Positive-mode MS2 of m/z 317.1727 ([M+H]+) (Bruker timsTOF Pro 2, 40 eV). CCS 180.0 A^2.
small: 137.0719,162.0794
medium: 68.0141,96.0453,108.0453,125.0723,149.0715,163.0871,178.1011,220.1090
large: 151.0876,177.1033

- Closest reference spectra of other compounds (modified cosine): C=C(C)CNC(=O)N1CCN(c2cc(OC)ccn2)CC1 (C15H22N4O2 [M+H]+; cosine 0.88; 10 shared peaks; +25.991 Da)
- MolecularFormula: C15H20N6O2
- Write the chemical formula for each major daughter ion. 220.1090 C11H14N3O2+; 177.1033 C10H13N2O+; 163.0871 C9H11N2O+; 151.0876 C8H11N2O+; 149.0715 C8H9N2O+; 125.0723 C6H9N2O+; 108.0453 C6H6NO+; 96.0453 C5H6NO+
- Identify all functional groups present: amide; methoxy; pyridine; piperazine
- Any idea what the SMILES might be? CCn1nncc1C(=O)N1CCN(c2cc(OC)ccn2)CC1
- Name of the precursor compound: 1-(1-ethyl-1H-1,2,3-triazole-5-carbonyl)-4-(4-methoxypyridin-2-yl)piperazine
